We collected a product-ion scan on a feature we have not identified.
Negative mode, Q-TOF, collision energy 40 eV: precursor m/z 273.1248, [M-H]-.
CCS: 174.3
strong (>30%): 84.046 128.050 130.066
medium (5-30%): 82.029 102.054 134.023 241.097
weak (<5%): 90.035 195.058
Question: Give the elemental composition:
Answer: C15H18N2O3
Question: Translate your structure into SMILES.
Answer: COC(=O)CCCNC(=O)Cc1c[nH]c2ccccc12
Question: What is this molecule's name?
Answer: methyl 4-[2-(1H-indol-3-yl)acetamido]butanoate
